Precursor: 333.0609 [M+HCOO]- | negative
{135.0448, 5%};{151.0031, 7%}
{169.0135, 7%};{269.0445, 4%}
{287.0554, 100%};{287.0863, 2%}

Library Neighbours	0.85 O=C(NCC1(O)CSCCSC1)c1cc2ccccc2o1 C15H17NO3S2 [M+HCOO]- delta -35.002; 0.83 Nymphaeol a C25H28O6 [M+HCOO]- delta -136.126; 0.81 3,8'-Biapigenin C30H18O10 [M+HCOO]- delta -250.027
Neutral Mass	288.0634
Formula	C15H12O6
Fragments	287.0554 C15H11O6-; 269.0445 C15H9O5-; 151.0031 C7H3O4-; 135.0448 C8H7O2-
Class	Phenylpropanoids and polyketides > Flavonoids
Smiles	C1C(=O)c2ccc(O)c(O)c2OC1c1ccc(O)c(O)c1
Name	Isookanin
Main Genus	Acacia
Instrument	Orbitrap ID-X
Collision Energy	NCE 20
